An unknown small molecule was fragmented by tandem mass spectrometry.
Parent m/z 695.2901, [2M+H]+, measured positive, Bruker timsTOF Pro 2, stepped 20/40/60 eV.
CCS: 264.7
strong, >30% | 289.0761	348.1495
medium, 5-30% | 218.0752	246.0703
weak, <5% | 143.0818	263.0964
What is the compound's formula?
C16H21N5O2S
Write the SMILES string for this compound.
CCCNC(=O)NC(=O)CSc1nncn1-c1ccc(C)cc1C
